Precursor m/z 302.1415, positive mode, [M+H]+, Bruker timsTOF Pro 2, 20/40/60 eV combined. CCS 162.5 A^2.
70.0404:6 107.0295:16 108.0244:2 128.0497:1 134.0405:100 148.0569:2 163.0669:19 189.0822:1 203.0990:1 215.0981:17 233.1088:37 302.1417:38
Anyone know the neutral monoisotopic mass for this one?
301.1339
Best-fit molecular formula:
C15H16FN5O
Q: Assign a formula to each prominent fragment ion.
233.1088 C13H14FN2O+, 215.0981 C13H12FN2+, 163.0669 C9H8FN2+, 134.0405 C8H5FN+, 107.0295 C7H4F+, 70.0404 C2H4N3+
Candidate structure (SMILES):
N#Cc1ccc(F)c(CN2CCC(O)(Cn3ccnn3)C2)c1
